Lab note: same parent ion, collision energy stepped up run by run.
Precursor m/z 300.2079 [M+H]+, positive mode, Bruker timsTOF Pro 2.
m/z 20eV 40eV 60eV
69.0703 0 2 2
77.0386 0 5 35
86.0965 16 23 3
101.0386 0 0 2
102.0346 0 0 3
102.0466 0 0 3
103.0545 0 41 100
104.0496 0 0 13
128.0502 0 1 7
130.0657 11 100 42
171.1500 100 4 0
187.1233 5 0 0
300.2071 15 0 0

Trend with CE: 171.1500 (C9H19N2O+) dominant early, 103.0545 (C8H7+) dominant late.
- Based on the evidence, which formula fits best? C18H25N3O
- Suggested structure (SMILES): CCN(CC(=O)NC1CCCC1)C(C)c1ccc(C#N)cc1
